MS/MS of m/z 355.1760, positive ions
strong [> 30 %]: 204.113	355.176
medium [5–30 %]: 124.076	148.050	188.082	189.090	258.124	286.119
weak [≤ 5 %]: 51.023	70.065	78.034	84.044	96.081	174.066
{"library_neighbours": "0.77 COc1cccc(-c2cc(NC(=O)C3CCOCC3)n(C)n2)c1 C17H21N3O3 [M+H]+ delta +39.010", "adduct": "[M+H]+", "formula": "C19H22N4O3", "precursor_ion": "C19H23N4O3+", "smiles": "CC1CCCc2cc(-c3noc(C4CC(=O)N(C5CC5)C4)n3)c(=O)[nH]c21", "instrument": "Orbitrap ID-X, MSn scans merged into one pseudo-MS2", "collision_energy": "NCE 20/30/40/60 merged"}
